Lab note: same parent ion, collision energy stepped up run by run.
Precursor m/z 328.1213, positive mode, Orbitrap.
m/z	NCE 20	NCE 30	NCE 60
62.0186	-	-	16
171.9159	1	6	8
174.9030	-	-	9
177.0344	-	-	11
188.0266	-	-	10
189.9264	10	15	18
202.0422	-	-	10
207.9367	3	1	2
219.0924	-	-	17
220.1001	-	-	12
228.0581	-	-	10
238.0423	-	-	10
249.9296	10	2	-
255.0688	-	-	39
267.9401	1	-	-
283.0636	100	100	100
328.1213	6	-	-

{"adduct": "[M+H]+", "formula": "C18H18ClN3O", "smiles": "CCNCc1cc(Nc2ccnc3cc(Cl)ccc23)ccc1O", "name": "desethylamodiaquine"}
